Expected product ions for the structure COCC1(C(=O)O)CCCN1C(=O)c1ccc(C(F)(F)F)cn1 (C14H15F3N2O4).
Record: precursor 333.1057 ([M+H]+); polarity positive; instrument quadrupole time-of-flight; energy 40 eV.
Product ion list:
98.0605:9[C5H8NO+] 113.0842:10[C6H11NO+] 146.0218:100[C6H3F3N+] 174.0168:27[C7H3F3NO+] 227.0799:11[C11H10F3N2+] 255.0748:10[C12H10F3N2O+] 287.1018:8[C13H14F3N2O2+] 301.0805:20[C13H12F3N2O3+]
Ion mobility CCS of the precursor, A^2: 166.8
